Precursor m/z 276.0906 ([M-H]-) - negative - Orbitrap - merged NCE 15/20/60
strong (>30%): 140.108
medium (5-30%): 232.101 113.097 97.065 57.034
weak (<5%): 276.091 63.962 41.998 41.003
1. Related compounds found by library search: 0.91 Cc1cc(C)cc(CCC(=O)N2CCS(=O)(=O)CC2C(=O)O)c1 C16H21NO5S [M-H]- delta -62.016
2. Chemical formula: C11H19NO5S
3. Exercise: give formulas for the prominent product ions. 232.101 C10H18NO3S-, 140.108 C8H14NO-, 113.097 C7H13O-
4. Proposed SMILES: CCCCCC(=O)N1CCS(=O)(=O)CC1C(=O)O
